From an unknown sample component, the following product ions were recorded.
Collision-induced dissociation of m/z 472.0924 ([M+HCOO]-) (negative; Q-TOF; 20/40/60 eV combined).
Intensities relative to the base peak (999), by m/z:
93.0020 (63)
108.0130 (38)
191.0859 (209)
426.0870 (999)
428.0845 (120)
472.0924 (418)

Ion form [M+HCOO]-; neutral M computed as 472.0924 - 44.9982 = 427.0942.
Formula: C16H21ClF3N3O3S, -0.5 ppm, RDBE 6 (one of 253 candidates at 10 ppm).
Which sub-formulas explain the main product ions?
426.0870 C16H20ClF3N3O3S-, loss of formic acid from the adduct (CH2O2)
191.0859 C7H15N2O2S-, loss of C10H7ClF3NO3
108.0130 C2H6NO2S-, loss of C15H16ClF3N2O3
93.0020 C2H5O2S-, loss of C15H17ClF3N3O3
Candidate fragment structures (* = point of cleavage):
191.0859 *NC1CCN(S(=O)(=O)CC)CC1
108.0130 *N(*)S(=O)(=O)CC
93.0020 *S(=O)(=O)CC
On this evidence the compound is 1-{[2-chloro-4-(trifluoromethyl)phenyl]methyl}-3-[1-(ethanesulfonyl)piperidin-4-yl]urea (C16H21ClF3N3O3S), SMILES CCS(=O)(=O)N1CCC(NC(=O)NCc2ccc(C(F)(F)F)cc2Cl)CC1.
